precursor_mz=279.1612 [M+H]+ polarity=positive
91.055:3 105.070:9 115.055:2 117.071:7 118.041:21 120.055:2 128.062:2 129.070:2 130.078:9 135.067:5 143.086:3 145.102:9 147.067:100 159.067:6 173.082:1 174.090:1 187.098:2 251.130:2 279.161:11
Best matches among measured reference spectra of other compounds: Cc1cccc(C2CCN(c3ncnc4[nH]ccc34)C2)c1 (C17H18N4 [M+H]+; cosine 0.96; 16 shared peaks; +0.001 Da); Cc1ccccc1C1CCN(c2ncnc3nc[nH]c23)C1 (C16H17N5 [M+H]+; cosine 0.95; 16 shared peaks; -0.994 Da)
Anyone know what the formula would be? C17H18N4
Top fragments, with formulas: 147.067 C7H7N4+; 145.102 C11H13+; 118.041 C6H4N3+
Proposed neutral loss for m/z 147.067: C10H12
What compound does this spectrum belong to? 3-(2-methylphenyl)-1-{7H-pyrrolo[2,3-d]pyrimidin-4-yl}pyrrolidine
Proposed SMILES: Cc1ccccc1C1CCN(c2ncnc3[nH]ccc23)C1
MS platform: Bruker timsTOF Pro 2
Which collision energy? 40 eV
Collision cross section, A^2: 168.8
